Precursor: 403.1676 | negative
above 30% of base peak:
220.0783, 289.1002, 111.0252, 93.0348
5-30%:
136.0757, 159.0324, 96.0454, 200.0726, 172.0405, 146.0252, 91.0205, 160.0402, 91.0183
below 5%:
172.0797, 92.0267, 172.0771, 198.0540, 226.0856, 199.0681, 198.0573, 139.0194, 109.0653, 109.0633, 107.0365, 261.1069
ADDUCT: [M+HCOO]-
FORMULA: C20H23FN2O3
FRAGMENTS: 289.1002 C15H14FN2O3-; 220.0783 C12H11FNO2-; 172.0405 C10H6NO2-; 159.0324 C9H5NO2-; 136.0757 C8H10NO-; 111.0252 C6H4FO-; 96.0454 C5H6NO-; 93.0348 C6H5O-
SMILES: O=C(NC1CC2(CCN(C(=O)c3cc(O)ccc3F)C2)C1)C1CC12CC2
INSTRUMENT: Bruker timsTOF Pro 2
COLLISION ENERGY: 60 eV
CCS: 196.2
